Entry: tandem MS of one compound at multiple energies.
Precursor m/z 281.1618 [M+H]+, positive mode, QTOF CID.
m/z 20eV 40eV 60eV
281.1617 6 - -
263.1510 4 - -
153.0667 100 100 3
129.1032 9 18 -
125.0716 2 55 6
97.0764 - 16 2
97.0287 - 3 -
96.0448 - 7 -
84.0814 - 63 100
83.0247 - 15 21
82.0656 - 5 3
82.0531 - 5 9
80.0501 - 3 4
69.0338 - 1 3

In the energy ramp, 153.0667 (C7H9N2O2+) starts as the base peak and 84.0814 (C5H10N+) ends as it.
Note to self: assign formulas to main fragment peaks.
153.0667 C7H9N2O2+, 129.1032 C6H13N2O+, 125.0716 C6H9N2O+, 97.0764 C5H9N2+, 84.0814 C5H10N+, 83.0247 C3H3N2O+
Based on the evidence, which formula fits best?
C13H20N4O3
Resolved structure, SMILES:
Cc1noc(CCCC(=O)NC2CCCCNC2=O)n1
Name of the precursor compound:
4-(3-methyl-1,2,4-oxadiazol-5-yl)-N-(2-oxoazepan-3-yl)butanamide
